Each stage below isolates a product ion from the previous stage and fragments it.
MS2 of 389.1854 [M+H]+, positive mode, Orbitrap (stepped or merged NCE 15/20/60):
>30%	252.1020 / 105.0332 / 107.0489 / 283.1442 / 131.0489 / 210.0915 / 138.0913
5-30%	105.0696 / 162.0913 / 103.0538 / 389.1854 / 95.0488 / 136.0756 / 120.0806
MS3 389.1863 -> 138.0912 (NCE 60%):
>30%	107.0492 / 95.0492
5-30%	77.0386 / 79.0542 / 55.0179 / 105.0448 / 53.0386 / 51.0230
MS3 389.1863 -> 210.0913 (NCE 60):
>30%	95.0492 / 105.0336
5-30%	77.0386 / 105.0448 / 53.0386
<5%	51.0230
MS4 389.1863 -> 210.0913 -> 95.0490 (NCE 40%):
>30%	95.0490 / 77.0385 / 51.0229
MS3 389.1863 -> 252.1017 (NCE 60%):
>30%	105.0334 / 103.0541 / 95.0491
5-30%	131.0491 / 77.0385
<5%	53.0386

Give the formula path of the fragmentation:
C24H25N2O3+ -(C16H13NO2)-> C8H12NO+
C24H25N2O3+ -(C10H13NO2)-> C14H12NO+ -(C8H5N)-> C6H7O+
C24H25N2O3+ -(C8H11NO)-> C16H14NO2+
{"formula": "C24H24N2O3", "smiles": "CN(Cc1ccc(O)cc1)C(=O)CC(NC(=O)c1ccccc1)c1ccccc1"}
